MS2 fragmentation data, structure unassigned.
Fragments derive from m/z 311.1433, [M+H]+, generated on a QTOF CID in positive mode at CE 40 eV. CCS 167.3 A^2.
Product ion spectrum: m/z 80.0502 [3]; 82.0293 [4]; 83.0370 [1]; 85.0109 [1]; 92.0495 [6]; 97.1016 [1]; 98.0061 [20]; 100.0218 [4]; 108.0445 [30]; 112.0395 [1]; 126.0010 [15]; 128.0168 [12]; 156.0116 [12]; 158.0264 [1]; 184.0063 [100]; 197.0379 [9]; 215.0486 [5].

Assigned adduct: [M+H]+. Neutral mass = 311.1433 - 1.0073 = 310.1360 Da.
Got 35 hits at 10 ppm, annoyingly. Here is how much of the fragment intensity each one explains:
C15H22N2O3S +2.9 ppm, 98%
C13H24F2N2S2 +3.6 ppm, 58%
C9H23N6O2PS +6.3 ppm, 50%
m/z 108.0445 cannot arise from C13H24F2N2S2, but from C15H22N2O3S it is readily C6H6NO+.
Formula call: C15H22N2O3S | +2.9 ppm | RDBE 6
Proposed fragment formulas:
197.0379 C8H9N2O2S+, loss of C7H14O
184.0063 C7H6NO3S+, loss of C8H17N
156.0116 C6H6NO2S+, loss of C9H17NO
128.0168 C5H6NOS+, loss of C10H17NO2
126.0010 C5H4NOS+, loss of C10H19NO2
108.0445 C6H6NO+, loss of C9H17NO2S
98.0061 C4H4NS+, loss of C11H19NO3
Fragment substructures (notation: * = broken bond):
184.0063 *C(=O)c1ncccc1S(C)(=O)=O
156.0116 *c1ncccc1S(C)(=O)=O
108.0445 *C(=O)c1ncccc1*
The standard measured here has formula C15H22N2O3S and structure CN(C(=O)c1ncccc1S(C)(=O)=O)C1CCCCCC1.
